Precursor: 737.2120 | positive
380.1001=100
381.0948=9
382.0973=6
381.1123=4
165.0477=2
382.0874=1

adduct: [2M+Na]+
formula: C16H18F3N3OS
smiles: c1c(C(C)NC(=O)N(C)Cc2csc(C)n2)cccc1C(F)(F)F
name: 3-methyl-3-[(2-methyl-1,3-thiazol-4-yl)methyl]-1-{1-[3-(trifluoromethyl)phenyl]ethyl}urea
instrument: Bruker timsTOF Pro 2
collision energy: 40 eV
ccs: 247.6
